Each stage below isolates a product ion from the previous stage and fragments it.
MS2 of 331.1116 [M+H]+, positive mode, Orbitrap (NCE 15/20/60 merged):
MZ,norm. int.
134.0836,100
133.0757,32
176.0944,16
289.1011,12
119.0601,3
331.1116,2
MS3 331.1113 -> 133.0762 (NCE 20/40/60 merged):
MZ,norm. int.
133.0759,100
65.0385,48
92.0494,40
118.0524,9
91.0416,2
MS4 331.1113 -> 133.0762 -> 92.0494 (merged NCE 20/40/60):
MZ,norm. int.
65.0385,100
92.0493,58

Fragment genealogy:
C17H19N2O3S+ -(C9H10O3S)-> C8H9N2+ -(C2H3N)-> C6H6N+
{"formula": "C17H18N2O3S", "smiles": "CC(=O)N1CCN(S(=O)(=O)c2ccc(C)cc2)c2ccccc21"}
